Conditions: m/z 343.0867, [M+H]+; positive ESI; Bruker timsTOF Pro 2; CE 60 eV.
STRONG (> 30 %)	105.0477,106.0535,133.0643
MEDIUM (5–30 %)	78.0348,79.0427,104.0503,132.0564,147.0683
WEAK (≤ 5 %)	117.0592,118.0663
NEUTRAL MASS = 342.0787
PRECURSOR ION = C16H15N4O3S+
FRAGMENTS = 133.0643 C9H9O+; 132.0564 C7H6N3+; 118.0663 C8H8N+; 104.0503 C7H6N+
FORMULA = C16H14N4O3S
RDBE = 12
GROUPS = lactam, aniline nitrogen, sulfonamide, benzene ring, pyrazole
SMILES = O=C1CCc2cc(S(=O)(=O)Nc3ccc4cn[nH]c4c3)ccc2N1
NAME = N-(1H-indazol-6-yl)-2-oxo-1,2,3,4-tetrahydroquinoline-6-sulfonamide
